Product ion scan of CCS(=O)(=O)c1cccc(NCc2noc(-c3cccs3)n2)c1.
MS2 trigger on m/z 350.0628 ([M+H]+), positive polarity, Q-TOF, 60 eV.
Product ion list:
- ++ 5-30%: 76.0318 78.0475 110.9905 119.0612 146.0719 170.0278
- +++ above 30% of base peak: 104.0501 105.0580
